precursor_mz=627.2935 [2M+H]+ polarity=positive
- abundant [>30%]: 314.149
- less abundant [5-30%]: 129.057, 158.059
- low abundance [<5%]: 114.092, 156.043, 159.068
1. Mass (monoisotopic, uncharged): 313.1426
2. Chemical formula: C17H19N3O3
3. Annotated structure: COCC1(C(N)=O)CCCN1C(=O)c1cccc2cnccc12
4. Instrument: Bruker timsTOF Pro 2
5. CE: 60 eV
6. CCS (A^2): 248.8
